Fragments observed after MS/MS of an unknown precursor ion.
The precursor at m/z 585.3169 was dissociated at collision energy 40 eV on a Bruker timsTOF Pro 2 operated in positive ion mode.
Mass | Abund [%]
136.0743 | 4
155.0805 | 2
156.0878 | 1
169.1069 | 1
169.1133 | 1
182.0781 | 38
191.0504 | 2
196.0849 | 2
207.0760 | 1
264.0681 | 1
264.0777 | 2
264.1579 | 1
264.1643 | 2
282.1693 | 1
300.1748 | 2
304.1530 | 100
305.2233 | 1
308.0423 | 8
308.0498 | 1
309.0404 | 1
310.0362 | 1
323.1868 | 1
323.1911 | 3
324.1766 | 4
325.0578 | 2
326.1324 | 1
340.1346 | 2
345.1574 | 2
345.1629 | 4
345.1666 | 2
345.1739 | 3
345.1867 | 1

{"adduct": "[2M+Na]+", "formula": "C15H23NO4", "smiles": "O=C(O)CN(C(=O)CC1=CCCCC1)C1CCOCC1"}
